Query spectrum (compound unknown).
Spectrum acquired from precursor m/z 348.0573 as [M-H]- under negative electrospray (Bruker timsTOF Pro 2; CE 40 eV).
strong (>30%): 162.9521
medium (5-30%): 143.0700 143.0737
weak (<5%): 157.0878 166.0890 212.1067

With [M-H]- as the ion type, we get M = 348.0573 + 1.0073 = 349.0646.
Of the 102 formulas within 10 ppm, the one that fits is C15H18Cl2FNO3 (-0.6 ppm, RDBE 6).
Main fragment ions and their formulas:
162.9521 C6H2Cl2F-, loss of C9H15NO3
157.0878 C8H13O3-, loss of C7H4Cl2FN
143.0700 C7H11O3-, loss of C8H6Cl2FN
Conclusion: 3-{[(2,3-dichloro-4-fluorophenyl)methyl]amino}-2-(oxan-4-yl)propanoic acid, C15H18Cl2FNO3, O=C(O)C(CNCc1ccc(F)c(Cl)c1Cl)C1CCOCC1.
